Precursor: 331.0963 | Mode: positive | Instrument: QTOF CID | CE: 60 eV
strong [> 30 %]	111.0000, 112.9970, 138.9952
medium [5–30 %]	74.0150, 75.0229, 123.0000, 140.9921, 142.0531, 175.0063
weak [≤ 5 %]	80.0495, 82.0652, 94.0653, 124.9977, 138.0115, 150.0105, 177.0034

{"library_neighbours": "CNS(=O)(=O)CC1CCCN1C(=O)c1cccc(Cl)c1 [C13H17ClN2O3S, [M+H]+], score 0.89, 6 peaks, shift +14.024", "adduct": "[M+H]+", "formula": "C16H15ClN4O2", "precursor_ion": "C16H16ClN4O2+", "smiles": "C1CC(C(N)=O)CCN1c1oc(-c2ccc(Cl)cc2)nc1C#N"}
